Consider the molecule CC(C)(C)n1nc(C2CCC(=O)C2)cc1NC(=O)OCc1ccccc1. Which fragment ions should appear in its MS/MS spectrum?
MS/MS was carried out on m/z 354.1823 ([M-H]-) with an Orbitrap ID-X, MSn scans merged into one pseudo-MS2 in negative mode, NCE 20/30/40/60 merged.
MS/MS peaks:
(354.1812; 57) (246.1238; 84) (131.0608; 12) (107.0494; 17) (65.0144; 7) (64.0065; 11) (41.9983; 100).
